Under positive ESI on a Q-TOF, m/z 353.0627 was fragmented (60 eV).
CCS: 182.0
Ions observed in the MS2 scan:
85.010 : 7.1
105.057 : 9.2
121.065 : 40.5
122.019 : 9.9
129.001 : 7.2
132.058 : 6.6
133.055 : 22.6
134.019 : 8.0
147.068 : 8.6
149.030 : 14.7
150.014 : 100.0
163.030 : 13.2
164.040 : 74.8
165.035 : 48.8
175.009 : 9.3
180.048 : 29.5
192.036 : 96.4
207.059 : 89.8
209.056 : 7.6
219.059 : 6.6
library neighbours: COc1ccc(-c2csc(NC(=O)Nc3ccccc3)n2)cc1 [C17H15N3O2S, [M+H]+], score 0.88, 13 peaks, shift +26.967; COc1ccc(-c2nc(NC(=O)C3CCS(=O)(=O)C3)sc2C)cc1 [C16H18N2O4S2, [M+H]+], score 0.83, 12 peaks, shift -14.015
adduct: [M+H]+
neutral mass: 352.0551
candidate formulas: C15H16N2O4S2 (+0.8 ppm), C10H16F4N2O3S2 (+4.5 ppm), C14H11F2N4O3P (+4.9 ppm); 138 CHNOPSFCl formulas within 10 ppm
formula: C15H16N2O4S2
fragments: 207.059 C10H11N2OS+; 192.036 C9H8N2OS+; 164.040 C8H8N2S+; 149.030 C8H7NS+; 129.001 C5H5O2S+
smiles: COc1ccc(-c2csc(NC(=O)C3CCS(=O)(=O)C3)n2)cc1
name: N-[4-(4-methoxyphenyl)-1,3-thiazol-2-yl]-1,1-dioxo-1lambda6-thiolane-3-carboxamide
